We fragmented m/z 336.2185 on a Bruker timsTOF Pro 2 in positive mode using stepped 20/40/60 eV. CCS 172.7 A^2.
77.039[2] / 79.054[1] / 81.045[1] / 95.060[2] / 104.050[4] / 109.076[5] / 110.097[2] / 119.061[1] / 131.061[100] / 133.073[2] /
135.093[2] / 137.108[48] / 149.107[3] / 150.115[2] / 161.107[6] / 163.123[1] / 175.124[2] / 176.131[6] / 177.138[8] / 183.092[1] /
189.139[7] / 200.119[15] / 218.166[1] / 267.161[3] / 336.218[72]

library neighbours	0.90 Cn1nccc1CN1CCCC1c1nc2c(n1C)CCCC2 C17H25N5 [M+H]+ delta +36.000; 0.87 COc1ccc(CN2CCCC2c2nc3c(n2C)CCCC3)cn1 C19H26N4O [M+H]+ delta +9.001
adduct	[M+H]+
candidate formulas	C20H25N5 (+0.7 ppm), C17H34FNS2 (-1.3 ppm), C15H31FN3O2P (-7.7 ppm), C16H31ClFN3O (-8.2 ppm), C12H26FN7O3 (+9.3 ppm); 18 CHNOPSFCl formulas within 10 ppm
formula	C20H25N5
fragments	200.119 C12H14N3+; 137.108 C8H13N2+; 131.061 C8H7N2+
rdbe	11
smiles	Cn1c(C2CCCN2Cc2cccc3nccn23)nc2c1CCCC2
